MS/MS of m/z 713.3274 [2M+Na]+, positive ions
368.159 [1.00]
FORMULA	C18H23N3O4
FRAGMENTS	368.159 C18H23N3NaO4+
INSTRUMENT	Bruker timsTOF Pro 2
COLLISION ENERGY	stepped 20/40/60 eV
CCS	269.2
